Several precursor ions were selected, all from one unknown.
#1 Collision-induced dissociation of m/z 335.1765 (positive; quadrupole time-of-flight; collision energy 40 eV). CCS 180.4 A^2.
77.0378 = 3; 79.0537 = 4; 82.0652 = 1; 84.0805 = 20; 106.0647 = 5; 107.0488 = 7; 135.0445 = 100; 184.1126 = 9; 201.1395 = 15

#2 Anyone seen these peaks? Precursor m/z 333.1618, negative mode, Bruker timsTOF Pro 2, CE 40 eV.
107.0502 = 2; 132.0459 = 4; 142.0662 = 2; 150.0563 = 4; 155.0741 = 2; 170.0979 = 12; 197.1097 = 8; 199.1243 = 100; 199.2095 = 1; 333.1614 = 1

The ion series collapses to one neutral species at 334.1692 from 335.1765 as [M+H]+, 334.1691 from 333.1618 as [M-H]-.
FORMULA: C21H22N2O2
FRAGMENTS: from the [M+H]+ precursor, 201.1395 C13H17N2+; 184.1126 C13H14N+; 135.0445 C8H7O2+; 107.0488 C7H7O+; 84.0805 C5H10N+
NAME: 2-[4-(1H-indol-2-yl)piperidine-1-carbonyl]-5-methylphenol
SMILES: Cc1ccc(C(=O)N2CCC(c3cc4ccccc4[nH]3)CC2)c(O)c1
